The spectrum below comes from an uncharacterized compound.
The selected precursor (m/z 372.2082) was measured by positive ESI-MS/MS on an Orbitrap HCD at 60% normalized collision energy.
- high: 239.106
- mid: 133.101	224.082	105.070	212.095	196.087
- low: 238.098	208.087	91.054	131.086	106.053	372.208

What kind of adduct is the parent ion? [M+H]+
What's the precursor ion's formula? C24H26N3O+
Fragmentation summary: 239.106 C14H13N3O+; 224.082 C13H10N3O+; 196.087 C12H10N3+; 133.101 C10H13+; 105.070 C8H9+
Looking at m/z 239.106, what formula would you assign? C14H13N3O+
The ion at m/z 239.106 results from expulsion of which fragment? C10H13
Marker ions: 91.054 = benzyl/tropylium
Molecular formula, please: C24H25N3O
functional_groups: methoxy, aniline nitrogen, benzene ring, imidazole
Which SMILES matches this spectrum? COc1ccc(-n2cnc3cc(NCc4ccc(C(C)C)cc4)ccc32)cc1
